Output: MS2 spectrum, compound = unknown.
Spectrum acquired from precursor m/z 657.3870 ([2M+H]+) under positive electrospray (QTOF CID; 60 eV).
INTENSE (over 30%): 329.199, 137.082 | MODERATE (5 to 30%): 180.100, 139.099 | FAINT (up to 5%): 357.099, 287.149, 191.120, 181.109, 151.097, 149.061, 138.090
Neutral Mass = 328.1899
Precursor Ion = C36H49N8O4+
Fragments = 329.199 C18H25N4O2+, 139.099 C6H11N4+, 137.082 C6H9N4+
Formula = C18H24N4O2
Rdbe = 9
Groups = amide, benzene ring
Smiles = Cc1ccc(C(C)C)cc1OCC(=O)N1CCn2c(C)nnc2C1
